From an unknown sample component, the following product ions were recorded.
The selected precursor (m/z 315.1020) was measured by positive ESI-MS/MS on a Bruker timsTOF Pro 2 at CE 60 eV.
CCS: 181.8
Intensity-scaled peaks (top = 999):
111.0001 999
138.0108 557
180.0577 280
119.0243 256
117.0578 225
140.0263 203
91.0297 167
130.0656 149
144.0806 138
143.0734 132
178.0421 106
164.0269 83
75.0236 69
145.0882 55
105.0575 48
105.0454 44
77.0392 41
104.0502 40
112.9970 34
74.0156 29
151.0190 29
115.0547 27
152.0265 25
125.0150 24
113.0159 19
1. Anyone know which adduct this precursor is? [M+H-H2O]+
2. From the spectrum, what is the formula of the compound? C16H17ClN4O2
3. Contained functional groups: carboxylic acid; tertiary amine; aniline nitrogen; benzene ring; piperazine; pyrimidine; aryl chloride
4. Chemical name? 4-chloro-3-{[4-(pyrimidin-2-yl)piperazin-1-yl]methyl}benzoic acid
5. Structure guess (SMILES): O=C(O)c1ccc(Cl)c(CN2CCN(c3ncccn3)CC2)c1
